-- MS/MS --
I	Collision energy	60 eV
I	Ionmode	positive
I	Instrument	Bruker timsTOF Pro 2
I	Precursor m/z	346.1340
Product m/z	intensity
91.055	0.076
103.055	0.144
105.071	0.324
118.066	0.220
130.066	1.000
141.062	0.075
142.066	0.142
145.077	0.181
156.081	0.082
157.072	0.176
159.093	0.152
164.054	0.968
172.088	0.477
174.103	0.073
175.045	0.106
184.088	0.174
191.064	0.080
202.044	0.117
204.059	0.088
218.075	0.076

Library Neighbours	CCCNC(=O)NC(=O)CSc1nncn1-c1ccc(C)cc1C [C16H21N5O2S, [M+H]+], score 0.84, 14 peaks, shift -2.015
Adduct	[M+H]+
Candidate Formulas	C24H15N3 (+0.4 ppm), C11H22F2N3O5P (+0.6 ppm), C16H19N5O2S (+2.3 ppm), C12H27NO6S2 (-3.6 ppm), C15H24Cl2F3N (+8.5 ppm); 67 CHNOPSFCl formulas within 10 ppm
Formula	C16H19N5O2S
Fragments	172.088 C10H10N3+; 105.071 C8H9+; 103.055 C8H7+
Smiles	Cc1ccc(-n2cnnc2SCC(=O)NC(=O)NC2CC2)c(C)c1
